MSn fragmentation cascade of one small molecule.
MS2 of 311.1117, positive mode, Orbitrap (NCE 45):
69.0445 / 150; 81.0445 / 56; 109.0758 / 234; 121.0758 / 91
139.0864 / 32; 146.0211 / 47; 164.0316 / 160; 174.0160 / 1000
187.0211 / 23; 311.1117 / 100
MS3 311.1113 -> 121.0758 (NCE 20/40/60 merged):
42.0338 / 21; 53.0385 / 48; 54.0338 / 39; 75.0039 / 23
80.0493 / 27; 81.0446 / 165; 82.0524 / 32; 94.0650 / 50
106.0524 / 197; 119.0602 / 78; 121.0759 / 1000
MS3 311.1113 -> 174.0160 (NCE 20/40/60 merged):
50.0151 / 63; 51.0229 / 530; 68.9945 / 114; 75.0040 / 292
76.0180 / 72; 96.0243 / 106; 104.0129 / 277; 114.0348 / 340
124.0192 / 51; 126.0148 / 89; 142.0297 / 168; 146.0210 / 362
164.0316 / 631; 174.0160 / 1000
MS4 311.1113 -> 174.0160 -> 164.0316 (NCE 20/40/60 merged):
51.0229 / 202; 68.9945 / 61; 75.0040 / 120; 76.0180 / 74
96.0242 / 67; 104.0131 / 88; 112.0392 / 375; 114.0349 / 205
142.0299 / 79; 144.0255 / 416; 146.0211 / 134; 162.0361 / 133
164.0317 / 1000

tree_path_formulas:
C14H14F3N4O+ -(C7H5F3N2O)-> C7H9N2+
C14H14F3N4O+ -(C7H11N3)-> C7H3F3NO+
Which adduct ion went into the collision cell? [M+H]+. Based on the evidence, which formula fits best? C14H13F3N4O. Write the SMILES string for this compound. O=C(c1ccc(C(F)(F)F)nc1)N1CC(Cn2ccnc2)C1.
